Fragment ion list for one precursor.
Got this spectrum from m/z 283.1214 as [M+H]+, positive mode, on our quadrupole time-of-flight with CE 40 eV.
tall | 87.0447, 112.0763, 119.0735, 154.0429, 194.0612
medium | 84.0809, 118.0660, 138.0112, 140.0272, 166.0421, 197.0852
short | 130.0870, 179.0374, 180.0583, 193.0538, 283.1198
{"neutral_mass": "282.1135", "formula": "C14H19ClN2O2", "rdbe": "6", "smiles": "C(CC(=O)O)CN1CCN(c2cccc(Cl)c2)CC1"}
